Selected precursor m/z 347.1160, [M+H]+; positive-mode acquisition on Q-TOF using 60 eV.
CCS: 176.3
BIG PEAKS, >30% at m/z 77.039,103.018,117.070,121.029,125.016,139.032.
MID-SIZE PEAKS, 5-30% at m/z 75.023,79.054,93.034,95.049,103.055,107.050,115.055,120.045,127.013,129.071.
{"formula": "C18H19ClN2O3", "rdbe": "10", "smiles": "NC(=O)c1ccc(OCC(=O)NCCCc2ccc(Cl)cc2)cc1"}
